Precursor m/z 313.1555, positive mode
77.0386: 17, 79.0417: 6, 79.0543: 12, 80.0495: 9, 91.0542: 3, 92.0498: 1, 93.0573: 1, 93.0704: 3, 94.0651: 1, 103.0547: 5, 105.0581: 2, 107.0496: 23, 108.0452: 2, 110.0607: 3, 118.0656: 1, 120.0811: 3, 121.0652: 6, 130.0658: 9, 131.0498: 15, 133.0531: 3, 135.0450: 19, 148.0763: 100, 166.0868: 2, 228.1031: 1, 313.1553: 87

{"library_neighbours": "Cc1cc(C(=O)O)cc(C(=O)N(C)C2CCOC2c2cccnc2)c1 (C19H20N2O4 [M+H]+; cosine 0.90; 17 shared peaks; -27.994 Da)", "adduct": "[M+H]+", "candidate_formulas": "C18H20N2O3 (+2.7 ppm), C17H25ClO3 (-3.2 ppm), C12H21N6O2P (+6.0 ppm), C13H29ClN2S2 (+6.9 ppm); 36 CHNOPSFCl formulas within 10 ppm", "formula": "C18H20N2O3", "fragments": "148.0763 C9H10NO+, 135.0450 C8H7O2+, 107.0496 C7H7O+", "groups": "amide; pyridine; furan", "name": "2-cyclopropyl-N-methyl-N-[(2R,3S)-2-(pyridin-3-yl)oxolan-3-yl]furan-3-carboxamide", "smiles": "CN(C(=O)c1ccoc1C1CC1)C1CCOC1c1cccnc1", "instrument": "Bruker timsTOF Pro 2", "collision_energy": "20/40/60 eV combined", "ccs": "177.7"}
